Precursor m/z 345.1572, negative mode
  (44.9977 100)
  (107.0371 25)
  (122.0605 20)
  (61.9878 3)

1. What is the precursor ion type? [M+HCOO]-
2. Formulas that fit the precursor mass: C16H20N4O2 (+1.2 ppm), C11H23F3N4S (-1.8 ppm), C14H25N2O3P (-4.3 ppm), C15H25ClN2O2 (-4.9 ppm); 13 CHNOPSFCl formulas within 5 ppm
3. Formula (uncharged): C16H20N4O2
4. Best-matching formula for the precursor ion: C17H21N4O4-
5. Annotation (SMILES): COc1cccc(NC(=O)NC2CCCc3nn(C)cc32)c1
6. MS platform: Orbitrap ID-X
7. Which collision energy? NCE 60
